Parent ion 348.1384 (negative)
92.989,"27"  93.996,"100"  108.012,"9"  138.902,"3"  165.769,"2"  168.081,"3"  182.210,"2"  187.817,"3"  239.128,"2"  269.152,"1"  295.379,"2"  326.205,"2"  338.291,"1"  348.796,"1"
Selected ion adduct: [M-H]-
What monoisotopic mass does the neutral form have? 349.1460
Deduce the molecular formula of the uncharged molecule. C17H23N3O3S
Fragmentation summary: 108.012 C2H6NO2S-, 93.996 CH4NO2S-, 92.989 CH3NO2S-
Which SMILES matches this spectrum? CNS(=O)(=O)CCNC(=O)N1C2C=C(c3ccccc3)CC1CC2
MS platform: Bruker timsTOF Pro 2
Collision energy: 40 eV
Collision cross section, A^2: 204.8
